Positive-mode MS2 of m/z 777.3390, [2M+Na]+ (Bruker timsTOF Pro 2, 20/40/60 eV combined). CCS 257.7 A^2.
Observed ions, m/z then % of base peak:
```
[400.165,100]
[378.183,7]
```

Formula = C19H24FN3O4
Fragments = 400.165 C19H24FN3NaO4+
